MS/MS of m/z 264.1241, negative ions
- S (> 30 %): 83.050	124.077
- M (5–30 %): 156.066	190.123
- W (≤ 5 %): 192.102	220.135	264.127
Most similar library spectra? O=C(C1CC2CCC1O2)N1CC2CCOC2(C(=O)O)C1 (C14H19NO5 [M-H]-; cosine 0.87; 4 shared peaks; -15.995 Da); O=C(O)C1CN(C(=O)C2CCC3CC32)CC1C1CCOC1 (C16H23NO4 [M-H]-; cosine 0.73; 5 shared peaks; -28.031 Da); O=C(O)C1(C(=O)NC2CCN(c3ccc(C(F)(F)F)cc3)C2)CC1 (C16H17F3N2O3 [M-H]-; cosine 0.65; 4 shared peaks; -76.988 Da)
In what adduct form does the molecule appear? [M-H]-
So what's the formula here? C14H19NO4
Loss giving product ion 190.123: C2H2O3
Inferred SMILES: O=C(C1CC2CC2C1)N1CC2CCOC2(C(=O)O)C1
MS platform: Bruker timsTOF Pro 2
Collision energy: 40 eV
Collision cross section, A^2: 192.1
